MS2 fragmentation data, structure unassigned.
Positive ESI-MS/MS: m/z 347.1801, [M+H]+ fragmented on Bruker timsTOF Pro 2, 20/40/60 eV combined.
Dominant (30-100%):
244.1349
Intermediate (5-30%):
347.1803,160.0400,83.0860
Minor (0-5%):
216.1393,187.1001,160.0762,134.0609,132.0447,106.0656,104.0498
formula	C19H26N2O2S
smiles	C=CC(C)(CC)C(=O)Nc1cccc(C(=O)N2CCSCC2)c1C
